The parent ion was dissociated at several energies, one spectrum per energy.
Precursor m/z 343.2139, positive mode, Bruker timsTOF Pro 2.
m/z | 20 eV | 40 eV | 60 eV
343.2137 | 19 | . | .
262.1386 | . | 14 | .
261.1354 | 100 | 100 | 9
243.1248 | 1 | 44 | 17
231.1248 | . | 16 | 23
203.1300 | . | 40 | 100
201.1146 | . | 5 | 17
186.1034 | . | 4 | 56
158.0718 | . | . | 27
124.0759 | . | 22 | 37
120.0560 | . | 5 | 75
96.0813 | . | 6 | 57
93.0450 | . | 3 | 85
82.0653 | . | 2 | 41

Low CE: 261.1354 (C13H17N4O2+) most intense. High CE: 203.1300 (C11H15N4+) most intense.
ADDUCT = [M+H]+
FORMULA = C19H26N4O2
SMILES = c1cccc2nnc(C3CCN(C(=O)COC4CCCCC4)CC3)n12
